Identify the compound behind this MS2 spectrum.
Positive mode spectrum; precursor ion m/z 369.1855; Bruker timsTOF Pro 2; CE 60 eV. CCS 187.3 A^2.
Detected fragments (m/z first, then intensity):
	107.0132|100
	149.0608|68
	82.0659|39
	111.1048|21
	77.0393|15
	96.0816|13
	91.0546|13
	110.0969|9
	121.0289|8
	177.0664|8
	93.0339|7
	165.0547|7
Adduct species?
[M+H]+
What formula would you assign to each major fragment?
149.0608 C9H9O2+, 111.1048 C7H13N+, 110.0969 C7H12N+, 107.0132 C6H3O2+, 96.0816 C6H10N+, 91.0546 C7H7+, 82.0659 C5H8N+, 77.0393 C6H5+
Diagnostic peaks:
77.0393 = phenyl
Q: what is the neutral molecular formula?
C18H28N2O4S
Molecular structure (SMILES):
CN(C)CCC1CCN(S(=O)(=O)c2ccc3c(c2)OCCCO3)CC1
Assigned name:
{2-[1-(3,4-dihydro-2H-1,5-benzodioxepine-7-sulfonyl)piperidin-4-yl]ethyl}dimethylamine
